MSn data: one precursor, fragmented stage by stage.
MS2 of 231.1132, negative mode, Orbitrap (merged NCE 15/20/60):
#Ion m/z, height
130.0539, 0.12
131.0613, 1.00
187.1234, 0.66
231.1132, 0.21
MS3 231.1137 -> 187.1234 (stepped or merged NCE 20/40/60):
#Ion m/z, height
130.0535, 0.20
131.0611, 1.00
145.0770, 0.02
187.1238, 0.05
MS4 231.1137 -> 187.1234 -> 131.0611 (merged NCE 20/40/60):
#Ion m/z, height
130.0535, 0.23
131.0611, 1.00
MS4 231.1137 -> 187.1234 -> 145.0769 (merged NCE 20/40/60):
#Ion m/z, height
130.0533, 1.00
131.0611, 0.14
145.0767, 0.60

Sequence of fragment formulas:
C13H15N2O2- -(CO2)-> C12H15N2- -(C4H8)-> C8H7N2-
C13H15N2O2- -(CO2)-> C12H15N2- -(C3H6)-> C9H9N2-
Q: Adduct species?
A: [M-H]-
Q: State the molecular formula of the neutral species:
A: C13H16N2O2
Q: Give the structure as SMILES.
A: c1cccc2c1nc(C)n2C(C(=O)O)C(C)C
